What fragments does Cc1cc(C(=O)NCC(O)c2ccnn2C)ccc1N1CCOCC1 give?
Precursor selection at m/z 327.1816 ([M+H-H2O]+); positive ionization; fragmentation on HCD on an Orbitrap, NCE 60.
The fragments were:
peak_list:
  79.0539: 5
  91.0539: 7  # C7H7+
  93.0695: 2  # C7H9+
  103.0539: 2  # C8H7+
  105.0696: 14
  106.0650: 2  # C7H8N+
  117.0571: 12  # C8H7N+
  118.0649: 6  # C8H8N+
  119.0854: 3
  120.0805: 4  # C8H10N+
  131.0727: 4  # C9H9N+
  132.0806: 12  # C9H10N+
  133.0884: 5  # C9H11N+
  146.0962: 5  # C10H12N+
  176.1070: 8  # C11H14NO+
  204.1020: 100  # C12H14NO2+
